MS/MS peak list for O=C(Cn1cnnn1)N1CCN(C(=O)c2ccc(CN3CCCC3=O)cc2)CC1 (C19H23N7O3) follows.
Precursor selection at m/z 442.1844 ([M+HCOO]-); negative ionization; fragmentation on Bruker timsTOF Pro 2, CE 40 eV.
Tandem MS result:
84.046:46
124.051:26
173.106:31
174.092:238
229.097:149
284.141:74
284.148:39
286.157:1000
